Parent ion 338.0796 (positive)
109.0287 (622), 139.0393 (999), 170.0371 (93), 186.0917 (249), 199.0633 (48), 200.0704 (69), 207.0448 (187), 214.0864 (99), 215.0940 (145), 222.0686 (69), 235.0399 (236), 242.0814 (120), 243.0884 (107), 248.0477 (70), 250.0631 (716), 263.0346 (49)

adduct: [M+H]+
formula: C16H16ClNO5
fragments: 250.0631 C13H13ClNO2+, 243.0884 C14H13NO3+, 242.0814 C14H12NO3+, 215.0940 C13H13NO2+, 214.0864 C13H12NO2+, 186.0917 C12H12NO+, 139.0393 C7H7O3+, 109.0287 C6H5O2+
rdbe: 9
smiles: Clc1cc(N(C)C(=O)c2ccoc2CC(=O)OC)ccc1OC
instrument: Bruker timsTOF Pro 2
collision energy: 40 eV
ccs: 174.9
